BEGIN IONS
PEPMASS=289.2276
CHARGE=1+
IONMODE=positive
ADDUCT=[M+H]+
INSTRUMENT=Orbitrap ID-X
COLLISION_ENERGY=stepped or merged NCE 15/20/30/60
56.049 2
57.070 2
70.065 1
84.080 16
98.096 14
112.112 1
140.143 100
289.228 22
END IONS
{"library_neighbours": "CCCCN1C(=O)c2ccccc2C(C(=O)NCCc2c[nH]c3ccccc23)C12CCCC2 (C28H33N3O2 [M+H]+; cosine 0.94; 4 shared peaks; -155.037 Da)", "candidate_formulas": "C18H28N2O (+0.6 ppm), C15H29FN2O2 (-3.4 ppm)", "formula": "C18H28N2O", "diagnostic_ions": "84.080 = tetrahydropyridinium (piperidine type)", "groups": "amide, tertiary amine, benzene ring, piperidine", "smiles": "CCCCN1CCCCC1C(=O)Nc1c(C)cccc1C", "name": "Levobupivacaine"}
